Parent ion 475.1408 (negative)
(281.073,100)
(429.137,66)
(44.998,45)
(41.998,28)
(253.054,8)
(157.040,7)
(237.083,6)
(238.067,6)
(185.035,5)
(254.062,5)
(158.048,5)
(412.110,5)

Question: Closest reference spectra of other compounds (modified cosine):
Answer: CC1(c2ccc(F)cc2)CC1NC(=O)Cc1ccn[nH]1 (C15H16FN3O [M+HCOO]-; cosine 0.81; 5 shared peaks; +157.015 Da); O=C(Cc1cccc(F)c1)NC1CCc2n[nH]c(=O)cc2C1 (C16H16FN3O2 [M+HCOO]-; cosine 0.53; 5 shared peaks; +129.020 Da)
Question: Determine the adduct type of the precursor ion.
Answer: [M+HCOO]-
Question: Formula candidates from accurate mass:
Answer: C17H24FN4O6P (+2.0 ppm), C14H29Cl2N6O3P (+2.4 ppm), C24H19FN4O3 (-3.5 ppm), C25H23N2O3P (-4.7 ppm); 111 CHNOPSFCl formulas within 5 ppm
Question: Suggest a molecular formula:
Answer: C24H19FN4O3
Question: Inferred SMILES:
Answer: NC(=O)Nc1ccc(CNC(=O)c2ccccc2-c2ncc(-c3ccc(F)cc3)o2)cc1
Question: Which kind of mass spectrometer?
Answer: Orbitrap ID-X, MSn scans merged into one pseudo-MS2
Question: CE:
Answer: stepped or merged NCE 15/20/40/60
